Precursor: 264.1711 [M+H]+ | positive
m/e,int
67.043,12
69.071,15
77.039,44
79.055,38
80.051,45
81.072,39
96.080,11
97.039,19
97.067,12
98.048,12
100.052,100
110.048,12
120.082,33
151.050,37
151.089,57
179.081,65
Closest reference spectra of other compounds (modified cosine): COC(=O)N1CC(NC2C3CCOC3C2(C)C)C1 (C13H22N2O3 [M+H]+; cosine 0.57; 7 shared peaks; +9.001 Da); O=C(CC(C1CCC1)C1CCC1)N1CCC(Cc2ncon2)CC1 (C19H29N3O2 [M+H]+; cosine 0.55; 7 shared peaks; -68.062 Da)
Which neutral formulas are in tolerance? C7H21N9S (-0.9 ppm), C14H21N3O2 (+1.7 ppm), C13H26ClNO2 (-5.3 ppm); 7 CHNOPSFCl formulas within 10 ppm
Chemical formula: C14H21N3O2
What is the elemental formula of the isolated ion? C14H22N3O2+
Top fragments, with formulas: 179.081 C9H11N2O2+; 151.089 C8H11N2O+; 100.052 C3H6N3O+
Detected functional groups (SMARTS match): amide
Please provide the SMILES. O=C(Cc1noc(CC2CCC2)n1)NC1CCCC1
Instrument: Bruker timsTOF Pro 2
Collision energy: 60 eV
CCS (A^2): 168.8
